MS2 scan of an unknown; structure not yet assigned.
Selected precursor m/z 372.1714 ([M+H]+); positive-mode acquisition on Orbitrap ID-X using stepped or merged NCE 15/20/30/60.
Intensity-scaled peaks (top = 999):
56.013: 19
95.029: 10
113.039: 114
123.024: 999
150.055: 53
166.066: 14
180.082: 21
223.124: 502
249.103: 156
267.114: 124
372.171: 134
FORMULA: C20H22FN3O3
SMILES: COc1ccccc1NC(=O)N1CCCN(C(=O)c2cccc(F)c2)CC1
